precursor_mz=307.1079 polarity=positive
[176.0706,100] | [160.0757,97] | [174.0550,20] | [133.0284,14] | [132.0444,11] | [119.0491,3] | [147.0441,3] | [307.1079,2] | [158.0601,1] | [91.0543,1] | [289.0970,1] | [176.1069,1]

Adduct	[M+H-H2O]+
Formula	C18H16N2O4
Fragments	176.0706 C10H10NO2+; 174.0550 C10H8NO2+; 160.0757 C10H10NO+; 133.0284 C8H5O2+; 132.0444 C8H6NO+
Rdbe	12
Smiles	O=C1c2ccccc2C(O)N1CCN1C(=O)c2ccccc2C1O
Instrument	Orbitrap ID-X
Collision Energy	NCE 30%
